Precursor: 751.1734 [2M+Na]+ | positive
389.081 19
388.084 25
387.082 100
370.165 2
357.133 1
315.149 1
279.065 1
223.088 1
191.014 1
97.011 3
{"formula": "C17H20N2O3S2", "rdbe": "9", "smiles": "CCN(Cc1cccs1)S(=O)(=O)c1ccc2c(c1)CCN2C(C)=O", "instrument": "Bruker timsTOF Pro 2", "collision_energy": "60 eV", "ccs": "259.9"}
